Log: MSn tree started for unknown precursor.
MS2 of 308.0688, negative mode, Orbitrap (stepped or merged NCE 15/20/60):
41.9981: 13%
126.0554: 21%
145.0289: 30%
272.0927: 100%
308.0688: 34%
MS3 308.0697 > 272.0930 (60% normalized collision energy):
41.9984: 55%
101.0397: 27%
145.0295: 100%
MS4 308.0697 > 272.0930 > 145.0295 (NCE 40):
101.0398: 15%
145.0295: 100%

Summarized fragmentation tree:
C15H15ClNO4- -(ClH)-> C15H14NO4- -(C6H9NO2)-> C9H5O2-
How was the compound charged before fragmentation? [M+Cl]-. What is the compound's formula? C15H15NO4. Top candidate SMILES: O=C(NCC1(O)CCC1)c1cc(=O)c2ccccc2o1.
